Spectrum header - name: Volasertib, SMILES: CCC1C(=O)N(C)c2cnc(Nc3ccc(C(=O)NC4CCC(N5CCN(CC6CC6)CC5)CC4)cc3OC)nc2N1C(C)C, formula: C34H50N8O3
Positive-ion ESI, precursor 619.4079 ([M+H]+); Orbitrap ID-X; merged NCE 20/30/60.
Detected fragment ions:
# Minor [up to 5%]
87.091
# Intermediate [5 to 30%]
382.187 312.146 340.141 325.142 357.167 297.122 270.098 356.208 79.054 141.138 284.114 354.192 437.230 283.108
# Dominant [over 30%]
479.276 314.161 282.135 619.407 81.070
